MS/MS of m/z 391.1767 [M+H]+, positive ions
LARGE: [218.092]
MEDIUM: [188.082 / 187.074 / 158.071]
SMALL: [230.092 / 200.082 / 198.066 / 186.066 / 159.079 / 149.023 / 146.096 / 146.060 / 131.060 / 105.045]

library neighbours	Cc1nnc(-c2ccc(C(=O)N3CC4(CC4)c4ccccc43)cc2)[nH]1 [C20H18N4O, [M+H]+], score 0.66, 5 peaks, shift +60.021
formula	C22H22N4O3
precursor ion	C22H23N4O3+
smiles	COCc1cc(=O)n(CC(=O)Nc2ccc3c(c2)CCC3)c(-c2ccncc2)n1
instrument	Orbitrap ID-X
collision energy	NCE 60%
